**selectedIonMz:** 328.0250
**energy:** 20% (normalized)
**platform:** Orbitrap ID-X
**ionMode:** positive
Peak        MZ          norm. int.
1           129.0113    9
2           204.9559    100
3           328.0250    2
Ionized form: [M+H]+. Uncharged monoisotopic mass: 327.0170. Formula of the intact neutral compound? C12H13N3O2S3. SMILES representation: COc1ccc(NC(=O)CSc2nnc(SC)s2)cc1.
